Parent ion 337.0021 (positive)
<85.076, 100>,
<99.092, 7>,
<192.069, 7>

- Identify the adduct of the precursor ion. [M+H]+
- Composition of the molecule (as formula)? C11H14BrFN2O2S
- Fragmentation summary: 99.092 C5H11N2+, 85.076 C4H9N2+
- Compound: 1-(2-bromo-4-fluorobenzenesulfonyl)-3-methylpiperazine
- Annotation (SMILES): CC1CN(S(=O)(=O)c2ccc(F)cc2Br)CCN1
- Which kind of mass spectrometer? Bruker timsTOF Pro 2
- Energy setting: 60 eV
- CCS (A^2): 159.5
